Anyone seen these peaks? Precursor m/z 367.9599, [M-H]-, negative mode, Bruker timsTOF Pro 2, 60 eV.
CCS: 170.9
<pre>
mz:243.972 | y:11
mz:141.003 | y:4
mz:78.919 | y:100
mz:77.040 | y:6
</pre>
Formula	C14H12BrNO4S
Fragments	141.003 C6H5O2S-, 78.919 Br-, 77.040 C6H5-
Smiles	COC(=O)c1cc(Br)ccc1NS(=O)(=O)c1ccccc1
Name	methyl 2-benzenesulfonamido-5-bromobenzoate
